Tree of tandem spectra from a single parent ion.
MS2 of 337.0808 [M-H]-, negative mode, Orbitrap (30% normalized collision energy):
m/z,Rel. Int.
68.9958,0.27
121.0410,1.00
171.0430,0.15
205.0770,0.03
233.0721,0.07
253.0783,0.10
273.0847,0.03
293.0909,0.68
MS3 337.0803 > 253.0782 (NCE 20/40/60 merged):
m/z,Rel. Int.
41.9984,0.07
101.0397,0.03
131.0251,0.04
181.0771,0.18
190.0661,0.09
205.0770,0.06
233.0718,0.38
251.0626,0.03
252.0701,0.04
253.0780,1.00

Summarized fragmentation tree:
C16H12F3N2O3- -(CH2F2O2)-> C15H10FN2O-
- Give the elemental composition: C16H13F3N2O3
- What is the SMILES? O=C(O)c1ccc(C(=O)NC(CC(F)(F)F)c2ccccc2)nc1
